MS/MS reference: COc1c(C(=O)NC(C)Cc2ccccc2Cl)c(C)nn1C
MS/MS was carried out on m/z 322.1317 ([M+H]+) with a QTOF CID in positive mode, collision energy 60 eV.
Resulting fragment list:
strong (above 30% of base peak): 111.056 112.064 125.016 125.072
medium (5-30%): 71.061 82.029 83.060 84.045 89.039 93.046 97.076 98.061 99.001 127.087 138.043 138.067
weak (below 5%): 71.037 115.055
Ion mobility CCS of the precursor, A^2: 172.5
